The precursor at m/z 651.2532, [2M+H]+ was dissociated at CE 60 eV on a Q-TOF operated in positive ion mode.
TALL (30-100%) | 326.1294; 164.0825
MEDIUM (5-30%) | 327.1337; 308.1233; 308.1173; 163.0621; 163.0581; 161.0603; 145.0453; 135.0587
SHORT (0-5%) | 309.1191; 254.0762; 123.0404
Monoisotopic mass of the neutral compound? 325.1227
Deduce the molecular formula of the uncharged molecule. C18H16FN3O2
Tentative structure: O=C(Nc1cc2n(n1)CCCC2)c1occc1-c1ccc(F)cc1
